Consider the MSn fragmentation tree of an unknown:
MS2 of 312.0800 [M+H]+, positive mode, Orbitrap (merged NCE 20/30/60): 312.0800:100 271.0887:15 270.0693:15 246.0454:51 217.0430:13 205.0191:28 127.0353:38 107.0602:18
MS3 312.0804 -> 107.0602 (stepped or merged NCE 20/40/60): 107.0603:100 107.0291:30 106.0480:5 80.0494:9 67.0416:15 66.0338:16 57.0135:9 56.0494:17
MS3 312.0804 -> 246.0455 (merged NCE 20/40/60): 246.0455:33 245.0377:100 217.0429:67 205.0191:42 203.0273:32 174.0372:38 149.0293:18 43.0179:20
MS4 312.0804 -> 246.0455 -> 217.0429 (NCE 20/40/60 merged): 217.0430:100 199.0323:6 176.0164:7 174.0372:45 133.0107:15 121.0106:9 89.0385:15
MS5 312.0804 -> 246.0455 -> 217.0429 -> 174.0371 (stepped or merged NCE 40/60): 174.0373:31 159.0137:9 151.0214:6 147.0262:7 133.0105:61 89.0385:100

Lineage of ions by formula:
C16H14N3O2S+ -(C4H4N)-> C12H10N2O2S+ -(CHO)-> C11H9N2OS+ -(CHNO)-> C10H8NS+
Q: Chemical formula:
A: C16H13N3O2S
Q: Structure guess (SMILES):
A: Cc1ccc(-c2csc3nc(C)n(-n4cccc4)c(=O)c23)o1
